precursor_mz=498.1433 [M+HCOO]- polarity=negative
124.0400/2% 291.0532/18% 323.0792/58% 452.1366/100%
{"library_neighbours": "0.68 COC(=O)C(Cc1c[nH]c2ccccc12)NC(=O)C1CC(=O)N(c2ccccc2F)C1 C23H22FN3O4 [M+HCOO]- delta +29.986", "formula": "C24H24ClN3O4", "fragments": "452.1366 C24H23ClN3O4-; 323.0792 C15H16ClN2O4-; 291.0532 C14H12ClN2O3-", "class": "Peptidomimetics / Hybrid peptides", "groups": "ester, amide, lactam, methoxy, benzene ring, indole, aryl chloride", "smiles": "c1ccc2c(CC(NC(=O)C3CC(=O)N(Cc4ccc(Cl)cc4)C3)C(=O)OC)c[nH]c2c1", "instrument": "Orbitrap ID-X", "collision_energy": "15% (normalized)"}
